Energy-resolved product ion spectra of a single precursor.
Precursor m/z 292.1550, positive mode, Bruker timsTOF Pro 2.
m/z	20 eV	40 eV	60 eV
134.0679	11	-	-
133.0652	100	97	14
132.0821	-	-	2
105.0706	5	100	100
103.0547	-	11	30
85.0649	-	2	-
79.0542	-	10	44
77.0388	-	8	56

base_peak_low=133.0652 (C9H9O+); base_peak_high=105.0706 (C8H9+)
adduct: [M+H]+
fragments: 133.0652 C9H9O+, 105.0706 C8H9+, 103.0547 C8H7+, 77.0388 C6H5+
formula: C16H21NO4
smiles: Cc1cccc(C(=O)N(CC(=O)O)C2CCOCC2)c1C
